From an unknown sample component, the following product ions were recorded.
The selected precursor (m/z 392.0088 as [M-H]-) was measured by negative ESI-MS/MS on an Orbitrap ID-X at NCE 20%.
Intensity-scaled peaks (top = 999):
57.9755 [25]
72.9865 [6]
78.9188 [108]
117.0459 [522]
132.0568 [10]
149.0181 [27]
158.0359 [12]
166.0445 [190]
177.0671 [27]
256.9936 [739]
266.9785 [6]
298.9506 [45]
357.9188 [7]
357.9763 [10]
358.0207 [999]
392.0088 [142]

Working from [M-H]-: M = 392.0088 + 1.0073 = 393.0161 Da.
The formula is C16H16BrN3O2S (+3.6 ppm, RDBE 10).
Fragment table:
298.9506 C10H8BrN2O2S-, loss of C6H7N
256.9936 C9H10BrN2O2-, loss of C7H5NS
166.0445 C7H8N3S-, loss of C9H7BrO2
78.9188 Br-, loss of C16H15N3O2S; bromide
The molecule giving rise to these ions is COc1ccc(CC(=O)NNC(=S)Nc2ccccc2)cc1Br (C16H16BrN3O2S).
